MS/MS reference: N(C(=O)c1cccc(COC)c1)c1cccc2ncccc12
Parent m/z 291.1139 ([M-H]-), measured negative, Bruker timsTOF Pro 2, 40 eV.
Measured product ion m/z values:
```text
169.039 100
260.094 33
243.094 23 [C17H11N2-]
291.117 15 [C18H15N2O2-]
121.067 12 [C8H9O-]
241.079 8 [C17H9N2-]
144.045 7 [C9H6NO-]
231.095 6 [C16H11N2-]
230.083 6
273.107 5 [C18H13N2O-]
258.077 3
261.107 3 [C17H13N2O-]
272.099 3
```
Ion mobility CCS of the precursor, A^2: 173.6
